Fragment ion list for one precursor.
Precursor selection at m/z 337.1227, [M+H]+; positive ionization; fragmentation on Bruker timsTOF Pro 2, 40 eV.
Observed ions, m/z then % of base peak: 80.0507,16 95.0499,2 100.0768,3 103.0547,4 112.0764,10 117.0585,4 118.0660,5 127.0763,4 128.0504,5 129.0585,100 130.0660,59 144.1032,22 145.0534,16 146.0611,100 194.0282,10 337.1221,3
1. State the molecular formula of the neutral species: C16H20N2O4S
2. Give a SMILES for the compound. C(OC)C1CC(OC)CN1S(=O)(=O)c1cccc2cnccc12
